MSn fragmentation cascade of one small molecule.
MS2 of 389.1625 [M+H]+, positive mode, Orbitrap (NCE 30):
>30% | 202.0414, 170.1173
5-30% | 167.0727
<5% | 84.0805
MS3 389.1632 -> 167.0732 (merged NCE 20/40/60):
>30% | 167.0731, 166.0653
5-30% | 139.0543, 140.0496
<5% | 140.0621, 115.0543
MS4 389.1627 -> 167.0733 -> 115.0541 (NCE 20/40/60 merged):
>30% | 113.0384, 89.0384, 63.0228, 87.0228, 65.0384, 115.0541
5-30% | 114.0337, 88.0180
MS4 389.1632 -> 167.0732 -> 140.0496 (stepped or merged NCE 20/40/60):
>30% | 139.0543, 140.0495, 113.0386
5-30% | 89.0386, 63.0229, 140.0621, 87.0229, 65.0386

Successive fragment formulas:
C21H26ClN2O3+ -(C9H17ClNO3)-> C12H9N+ -(C2H3)-> C10H6N+
1. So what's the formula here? C21H25ClN2O3
2. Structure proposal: O=C(O)CCCN1CCC(OC(c2ccc(Cl)cc2)c2ccccn2)CC1
3. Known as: Bepotastine
